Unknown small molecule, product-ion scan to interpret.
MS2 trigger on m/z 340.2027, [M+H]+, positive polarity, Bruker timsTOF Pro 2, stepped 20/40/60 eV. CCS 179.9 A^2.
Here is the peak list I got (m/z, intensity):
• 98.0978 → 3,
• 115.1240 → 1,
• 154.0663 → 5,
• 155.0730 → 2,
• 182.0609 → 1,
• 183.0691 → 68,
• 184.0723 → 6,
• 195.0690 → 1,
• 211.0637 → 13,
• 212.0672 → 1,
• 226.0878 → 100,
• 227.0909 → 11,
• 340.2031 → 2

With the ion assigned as [M+H]+, the free molecule has mass 340.2027 - 1.0073 = 339.1954.
Candidates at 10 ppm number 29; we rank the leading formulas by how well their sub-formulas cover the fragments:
C20H25N3O2 +2.2 ppm, 89%
C12H29N5O4S +4.1 ppm, 56%
C11H27FN7O2P +1.9 ppm, 53%
C20H25N3O2 explains the most fragment signal, so it is taken as the formula (+2.2 ppm, 10 rings plus double bonds).
Explaining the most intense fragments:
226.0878 C14H12NO2+, loss of C6H14N2
211.0637 C13H9NO2+, loss of C7H17N2
183.0691 C12H9NO+, loss of C8H17N2O
154.0663 C11H8N+, loss of C9H18N2O2
So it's COc1ccc(Nc2ccccc2C(=O)N2CCC(CN)CC2)cc1, which fits C20H25N3O2.
